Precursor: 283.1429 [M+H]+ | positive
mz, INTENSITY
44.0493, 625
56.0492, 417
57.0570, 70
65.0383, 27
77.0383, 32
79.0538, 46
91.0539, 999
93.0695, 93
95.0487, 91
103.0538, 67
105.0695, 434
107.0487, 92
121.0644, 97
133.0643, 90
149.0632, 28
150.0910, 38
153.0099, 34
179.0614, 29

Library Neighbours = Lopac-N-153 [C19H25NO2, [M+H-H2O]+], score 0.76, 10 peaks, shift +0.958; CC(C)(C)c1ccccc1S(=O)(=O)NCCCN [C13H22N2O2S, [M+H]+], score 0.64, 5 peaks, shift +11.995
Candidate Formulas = C14H22ClF3 (-2.1 ppm), C10H23FN4S2 (+2.9 ppm), C10H23N2O5P (+4.1 ppm), C17H18N2O2 (-4.3 ppm), C8H20FN6O2P (-4.7 ppm); 12 CHNOPSFCl formulas within 5 ppm
Formula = C17H18N2O2
Smiles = O=C(NCc1ccccc1)N1CCOc2ccccc2C1
Instrument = Orbitrap ID-X
Collision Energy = 60% (normalized)
